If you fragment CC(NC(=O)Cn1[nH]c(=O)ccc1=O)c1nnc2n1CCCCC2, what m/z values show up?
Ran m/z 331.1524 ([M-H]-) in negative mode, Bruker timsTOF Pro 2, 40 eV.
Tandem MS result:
# Major, above 30% of base peak
110.0125, 111.0206 [C4H3N2O2-], 136.0877 [C7H10N3-]
# Moderate, 5-30%
96.0099 [C4H2NO2-], 136.0923
# Minor, below 5%
95.0630, 97.0294, 98.0250
